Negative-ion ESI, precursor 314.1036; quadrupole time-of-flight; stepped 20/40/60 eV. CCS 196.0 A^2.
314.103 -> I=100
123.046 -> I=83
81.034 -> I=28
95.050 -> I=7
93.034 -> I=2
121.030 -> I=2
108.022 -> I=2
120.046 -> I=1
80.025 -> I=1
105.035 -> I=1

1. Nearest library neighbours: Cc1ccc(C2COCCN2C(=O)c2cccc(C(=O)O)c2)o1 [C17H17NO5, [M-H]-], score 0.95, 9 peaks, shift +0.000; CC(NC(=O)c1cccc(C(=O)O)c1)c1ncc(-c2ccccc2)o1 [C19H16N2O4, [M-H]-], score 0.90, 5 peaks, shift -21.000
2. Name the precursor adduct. [M-H]-
3. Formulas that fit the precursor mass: C13H13F4N5 (+0.5 ppm), C17H17NO5 (+0.6 ppm), C10H15ClFN9 (-4.5 ppm), C12H17F4NO4 (+4.8 ppm); 46 CHNOPSFCl formulas within 10 ppm
4. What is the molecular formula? C17H17NO5
5. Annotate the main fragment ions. 123.046 C7H7O2-, 95.050 C6H7O-, 81.034 C5H5O-
6. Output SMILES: c1cc(C)oc1C1COCCN1C(=O)c1ccc(C(=O)O)cc1
